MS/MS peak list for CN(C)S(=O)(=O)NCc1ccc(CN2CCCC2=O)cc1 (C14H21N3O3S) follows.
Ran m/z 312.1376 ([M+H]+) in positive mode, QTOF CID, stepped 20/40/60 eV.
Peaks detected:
91.0549	19
103.0553	2
105.0707	5
117.0629	2
118.0660	7
120.0818	2
132.0820	3
160.1132	3
188.1086	100
CCS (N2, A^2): 162.6
